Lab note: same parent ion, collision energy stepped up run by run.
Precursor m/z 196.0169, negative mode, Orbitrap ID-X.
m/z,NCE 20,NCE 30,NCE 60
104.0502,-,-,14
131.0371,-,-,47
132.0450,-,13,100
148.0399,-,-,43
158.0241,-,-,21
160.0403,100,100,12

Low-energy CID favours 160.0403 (C9H6NO2-), whereas high-energy CID favours 132.0450 (C8H6NO-).
Adduct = [M+Cl]-
Fragments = 160.0403 C9H6NO2-, 132.0450 C8H6NO-, 131.0371 C8H5NO-, 104.0502 C7H6N-
Formula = C9H7NO2
Smiles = O=Cc1c[nH]c2cccc(O)c12
Name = 4-hydroxy-1H-indole-3-carbaldehyde
Reported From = Arabidopsis thaliana
